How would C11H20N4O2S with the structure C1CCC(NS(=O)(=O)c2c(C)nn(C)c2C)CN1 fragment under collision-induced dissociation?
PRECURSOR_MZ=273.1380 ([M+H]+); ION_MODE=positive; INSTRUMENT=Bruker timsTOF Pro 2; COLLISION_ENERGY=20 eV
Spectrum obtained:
30-100%: 111.0922 [C6H11N2+], 84.0809 [C5H10N+]
5-30%: 273.1383 [C11H21N4O2S+], 173.0379 [C6H9N2O2S+], 163.0538 [C5H11N2O2S+]
CCS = 162.4
